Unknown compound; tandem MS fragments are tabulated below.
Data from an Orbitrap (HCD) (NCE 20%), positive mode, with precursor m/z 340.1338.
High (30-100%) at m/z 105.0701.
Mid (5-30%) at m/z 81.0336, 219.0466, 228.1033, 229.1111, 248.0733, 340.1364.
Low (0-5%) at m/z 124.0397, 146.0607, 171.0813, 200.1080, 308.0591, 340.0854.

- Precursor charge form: [M+H]+
- Monoisotopic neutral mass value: 339.1271
- Annotated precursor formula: C20H19FNO3+
- Fragment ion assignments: 105.0701 C8H9+; 81.0336 C5H5O+
- The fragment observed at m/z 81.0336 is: C5H5O+
- What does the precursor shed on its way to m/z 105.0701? C12H10FNO3
- What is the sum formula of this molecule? C20H18FNO3
- How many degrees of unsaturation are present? 12
- Which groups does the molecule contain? amide, benzene ring, furan, aryl fluoride
- Elucidated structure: C(NC(=O)c1ccc(COc2ccc(F)cc2)o1)c1ccc(C)cc1
